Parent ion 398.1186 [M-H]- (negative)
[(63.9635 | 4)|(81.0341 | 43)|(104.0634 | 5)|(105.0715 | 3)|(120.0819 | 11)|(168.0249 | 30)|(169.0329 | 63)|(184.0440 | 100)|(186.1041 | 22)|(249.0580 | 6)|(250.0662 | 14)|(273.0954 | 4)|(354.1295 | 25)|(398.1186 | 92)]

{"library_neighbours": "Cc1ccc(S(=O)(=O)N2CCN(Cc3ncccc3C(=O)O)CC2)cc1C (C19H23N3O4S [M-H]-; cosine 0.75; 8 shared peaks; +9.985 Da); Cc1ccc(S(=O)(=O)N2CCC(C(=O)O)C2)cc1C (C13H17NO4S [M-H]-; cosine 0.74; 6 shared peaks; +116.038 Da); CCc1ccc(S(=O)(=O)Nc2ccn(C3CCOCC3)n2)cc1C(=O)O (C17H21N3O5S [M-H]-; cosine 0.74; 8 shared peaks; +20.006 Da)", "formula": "C20H21N3O4S", "fragments": "354.1295 C19H20N3O2S-, 184.0440 C8H10NO2S-, 169.0329 C8H9O2S-", "smiles": "Cc1cc(S(=O)(=O)Nc2ccn(C(C)c3ccccc3)n2)cc(C(=O)O)c1C", "instrument": "Bruker timsTOF Pro 2", "collision_energy": "stepped 20/40/60 eV", "ccs": "190.8"}
